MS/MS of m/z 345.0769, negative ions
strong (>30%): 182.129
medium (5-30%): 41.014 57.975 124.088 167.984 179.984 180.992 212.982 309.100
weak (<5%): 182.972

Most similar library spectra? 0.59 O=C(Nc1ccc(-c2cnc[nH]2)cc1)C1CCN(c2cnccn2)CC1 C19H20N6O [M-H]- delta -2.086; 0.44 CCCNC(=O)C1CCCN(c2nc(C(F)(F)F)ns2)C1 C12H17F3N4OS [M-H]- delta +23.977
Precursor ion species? [M+Cl]-
Deduce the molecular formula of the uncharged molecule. C11H17F3N4OS
What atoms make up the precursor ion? C11H17ClF3N4OS-
Annotation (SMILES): n1sc(NCCN2CCOC(C)(C)C2)nc1C(F)(F)F
Instrument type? Orbitrap ID-X
Which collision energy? NCE 60
